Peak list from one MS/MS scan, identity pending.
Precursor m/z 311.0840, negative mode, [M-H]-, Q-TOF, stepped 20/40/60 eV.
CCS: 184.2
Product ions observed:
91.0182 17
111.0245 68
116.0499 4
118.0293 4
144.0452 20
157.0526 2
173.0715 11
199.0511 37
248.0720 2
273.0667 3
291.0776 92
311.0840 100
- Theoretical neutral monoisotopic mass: 312.0910
- Assigned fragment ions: 291.0776 C17H11N2O3-, 199.0511 C11H7N2O2-, 173.0715 C10H9N2O-, 144.0452 C9H6NO-, 118.0293 C7H4NO-, 116.0499 C8H6N-, 91.0182 C6H3O-
- Give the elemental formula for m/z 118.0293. C7H4NO-
- Neutral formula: C17H13FN2O3
- RDBE: 12
- Assigned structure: O=C(NCc1cc(=O)[nH]c2ccccc12)c1c(O)cccc1F
